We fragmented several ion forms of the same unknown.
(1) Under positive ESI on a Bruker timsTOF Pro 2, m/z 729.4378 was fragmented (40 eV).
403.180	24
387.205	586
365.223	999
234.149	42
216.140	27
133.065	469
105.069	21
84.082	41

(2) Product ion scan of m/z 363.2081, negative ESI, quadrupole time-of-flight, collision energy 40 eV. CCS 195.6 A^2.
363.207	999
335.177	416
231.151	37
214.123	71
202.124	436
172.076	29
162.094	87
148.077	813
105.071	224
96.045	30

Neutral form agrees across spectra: 364.2153 from 729.4378 as [2M+H]+; 364.2154 from 363.2081 as [M-H]-.
- Based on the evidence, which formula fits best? C23H28N2O2
- Key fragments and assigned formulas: from the [M-H]- precursor, 335.177 C21H23N2O2-; 202.124 C13H16NO-; 162.094 C10H12NO-; 148.077 C9H10NO-; 105.071 C8H9-
- Structural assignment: Cc1cccc(C(=O)NC2(C)CCN(C(=O)c3cccc(C)c3C)C2)c1C
